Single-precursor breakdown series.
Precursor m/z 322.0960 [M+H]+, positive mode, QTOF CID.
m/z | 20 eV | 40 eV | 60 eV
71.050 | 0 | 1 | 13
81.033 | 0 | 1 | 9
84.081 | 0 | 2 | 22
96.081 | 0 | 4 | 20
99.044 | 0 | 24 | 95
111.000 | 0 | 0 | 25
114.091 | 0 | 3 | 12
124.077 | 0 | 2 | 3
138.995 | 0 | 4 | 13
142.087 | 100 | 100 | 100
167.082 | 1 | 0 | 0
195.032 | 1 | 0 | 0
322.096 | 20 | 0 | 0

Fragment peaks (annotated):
142.087 C7H12NO2+, 114.091 C6H12NO+, 111.000 C6H4Cl+, 99.044 C5H7O2+, 96.081 C6H10N+, 84.081 C5H10N+, 71.050 C4H7O+
Best-fit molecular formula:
C15H16ClN3O3
Resolved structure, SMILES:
O=C(O)C1CCCN(Cc2noc(-c3cccc(Cl)c3)n2)C1
